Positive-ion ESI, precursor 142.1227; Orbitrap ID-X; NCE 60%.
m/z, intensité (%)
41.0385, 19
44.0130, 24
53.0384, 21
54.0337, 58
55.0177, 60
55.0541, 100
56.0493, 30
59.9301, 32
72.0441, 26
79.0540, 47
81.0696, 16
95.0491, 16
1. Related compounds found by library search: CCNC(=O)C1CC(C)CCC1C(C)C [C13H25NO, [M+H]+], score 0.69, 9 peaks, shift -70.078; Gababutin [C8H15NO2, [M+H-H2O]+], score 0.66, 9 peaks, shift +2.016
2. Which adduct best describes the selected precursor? [M+H-H2O]+
3. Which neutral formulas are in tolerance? C8H17NO2 (+0.4 ppm)
4. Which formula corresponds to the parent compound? C8H17NO2
5. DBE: 1
